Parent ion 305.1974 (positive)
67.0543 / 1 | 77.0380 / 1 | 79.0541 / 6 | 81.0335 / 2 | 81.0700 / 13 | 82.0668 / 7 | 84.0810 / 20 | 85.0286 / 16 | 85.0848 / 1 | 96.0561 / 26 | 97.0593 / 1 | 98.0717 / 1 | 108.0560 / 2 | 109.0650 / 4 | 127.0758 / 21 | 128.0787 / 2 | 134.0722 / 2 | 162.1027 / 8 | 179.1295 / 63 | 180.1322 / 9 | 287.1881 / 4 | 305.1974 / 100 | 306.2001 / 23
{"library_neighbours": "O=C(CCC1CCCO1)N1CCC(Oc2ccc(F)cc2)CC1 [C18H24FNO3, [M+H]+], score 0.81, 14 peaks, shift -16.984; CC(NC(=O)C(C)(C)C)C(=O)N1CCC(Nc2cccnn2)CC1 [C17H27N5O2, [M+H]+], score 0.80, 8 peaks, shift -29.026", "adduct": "[M+H]+", "candidate_formulas": "C16H24N4O2 (+0.6 ppm), C9H24N10S (-1.6 ppm), C9H21FN10O (+5.7 ppm), C16H29FO2S (+9.5 ppm); 13 CHNOPSFCl formulas within 10 ppm", "formula": "C16H24N4O2", "diagnostic_ions": "84.0810 = tetrahydropyridinium (piperidine type)", "smiles": "O=C(CCC1CCCO1)N1CCC(Nc2cccnn2)CC1", "instrument": "Bruker timsTOF Pro 2", "collision_energy": "20/40/60 eV combined", "ccs": "165.9"}
